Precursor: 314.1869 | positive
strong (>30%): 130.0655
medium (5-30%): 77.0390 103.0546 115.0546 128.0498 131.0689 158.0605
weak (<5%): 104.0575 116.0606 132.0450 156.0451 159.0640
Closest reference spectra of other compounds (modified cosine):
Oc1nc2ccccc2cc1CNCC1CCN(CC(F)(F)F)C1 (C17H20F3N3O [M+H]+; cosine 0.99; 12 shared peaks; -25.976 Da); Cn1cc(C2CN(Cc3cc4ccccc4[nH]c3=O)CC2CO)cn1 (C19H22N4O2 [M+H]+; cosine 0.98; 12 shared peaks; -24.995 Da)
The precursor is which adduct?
[M+H]+
Candidate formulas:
C18H23N3O2 (+1.9 ppm), C15H27ClF3N (+3.9 ppm), C15H27N3O2S (-8.9 ppm); 26 CHNOPSFCl formulas within 10 ppm
Elemental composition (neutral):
C18H23N3O2
Diagnostic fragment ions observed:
77.0390 = phenyl
Proposed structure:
CC1(CCC)C(=O)NCCN1Cc1cc2ccccc2[nH]c1=O
Chemical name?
3-[(2-methyl-3-oxo-2-propylpiperazin-1-yl)methyl]-1,2-dihydroquinolin-2-one
Instrument:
Bruker timsTOF Pro 2
CE:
60 eV
CCS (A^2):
175.0
